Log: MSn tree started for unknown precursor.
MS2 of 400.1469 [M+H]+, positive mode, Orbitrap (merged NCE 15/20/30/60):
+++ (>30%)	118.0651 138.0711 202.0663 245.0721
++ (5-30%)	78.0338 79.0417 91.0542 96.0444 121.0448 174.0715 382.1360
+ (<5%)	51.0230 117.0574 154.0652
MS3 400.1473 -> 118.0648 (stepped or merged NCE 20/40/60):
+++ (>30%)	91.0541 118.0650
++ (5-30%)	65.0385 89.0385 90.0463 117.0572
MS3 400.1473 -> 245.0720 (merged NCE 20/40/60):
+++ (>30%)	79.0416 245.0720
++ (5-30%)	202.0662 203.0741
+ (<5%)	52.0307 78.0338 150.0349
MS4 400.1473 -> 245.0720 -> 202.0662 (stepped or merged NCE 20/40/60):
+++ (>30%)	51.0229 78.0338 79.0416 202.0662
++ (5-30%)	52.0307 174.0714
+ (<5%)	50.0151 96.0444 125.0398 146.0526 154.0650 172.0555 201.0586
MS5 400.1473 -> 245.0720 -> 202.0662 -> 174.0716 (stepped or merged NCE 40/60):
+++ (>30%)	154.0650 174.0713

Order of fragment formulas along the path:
C21H20F2N3O3+ -(C13H12F2N2O3)-> C8H8N+
C21H20F2N3O3+ -(C8H10FNO)-> C13H10FN2O2+ -(CHNO)-> C12H9FNO+ -(CO)-> C11H9FN+
What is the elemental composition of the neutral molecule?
C21H19F2N3O3
SMILES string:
O=C(NCc1ccc(Oc2cccnc2)c(F)c1)NCC(O)c1ccc(F)cc1
